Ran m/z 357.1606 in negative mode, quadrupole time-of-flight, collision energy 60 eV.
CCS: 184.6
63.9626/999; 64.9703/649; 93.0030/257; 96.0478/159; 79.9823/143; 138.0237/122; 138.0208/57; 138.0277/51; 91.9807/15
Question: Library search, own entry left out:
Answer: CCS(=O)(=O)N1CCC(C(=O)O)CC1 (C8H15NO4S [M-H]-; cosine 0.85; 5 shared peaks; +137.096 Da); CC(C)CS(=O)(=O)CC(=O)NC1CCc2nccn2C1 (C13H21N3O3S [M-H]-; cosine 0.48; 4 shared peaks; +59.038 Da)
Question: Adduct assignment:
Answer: [M-H]-
Question: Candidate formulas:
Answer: C15H26N4O4S (+1.1 ppm), C21H27O3P (-5.3 ppm), C12H28Cl2N6O2 (+7.8 ppm), C12H30N4O4S2 (-8.3 ppm); 63 CHNOPSFCl formulas within 10 ppm
Question: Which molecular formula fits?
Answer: C15H26N4O4S
Question: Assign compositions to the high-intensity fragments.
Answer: 138.0237 C3H8NO3S-, 93.0030 C2H5O2S-, 79.9823 H2NO2S-, 64.9703 HO2S-, 63.9626 O2S-
Question: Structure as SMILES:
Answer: CCN1C(=O)CCC(CNS(=O)(=O)CCOC)C1c1nccn1C
